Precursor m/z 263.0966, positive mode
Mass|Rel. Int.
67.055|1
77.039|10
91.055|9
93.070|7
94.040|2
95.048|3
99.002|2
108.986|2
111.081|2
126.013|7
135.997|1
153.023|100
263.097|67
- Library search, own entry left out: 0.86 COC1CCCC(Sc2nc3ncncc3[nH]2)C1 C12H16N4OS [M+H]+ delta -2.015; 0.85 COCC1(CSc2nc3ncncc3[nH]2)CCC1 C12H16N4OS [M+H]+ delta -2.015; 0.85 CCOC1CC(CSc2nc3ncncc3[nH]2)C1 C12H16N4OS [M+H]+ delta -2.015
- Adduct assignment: [M+H]+
- Possible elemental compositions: C7H17F2N2O4P (-0.3 ppm), C13H20Cl2O (+0.8 ppm), C12H14N4OS (+1.9 ppm), C13H15N2O2P (+8.4 ppm); 23 CHNOPSFCl formulas within 10 ppm
- Give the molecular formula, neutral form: C12H14N4OS
- Assign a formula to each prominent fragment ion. 153.023 C5H5N4S+, 93.070 C7H9+, 91.055 C7H7+, 77.039 C6H5+
- Structural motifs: thioether; imidazole; pyrimidine
- Top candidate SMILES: c1ncc2[nH]c(SCC3CC4CCC3O4)nc2n1
- Instrument: Bruker timsTOF Pro 2
- Which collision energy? 20/40/60 eV combined
- CCS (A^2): 167.7
